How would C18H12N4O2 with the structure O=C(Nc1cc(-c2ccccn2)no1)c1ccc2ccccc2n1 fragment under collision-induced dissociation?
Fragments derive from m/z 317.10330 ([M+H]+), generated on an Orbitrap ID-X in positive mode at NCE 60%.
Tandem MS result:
146.06078;100
96.04469;28
128.05000;23
107.06078;5
145.04038;4
117.04523;3
78.03405;3
155.06123;2
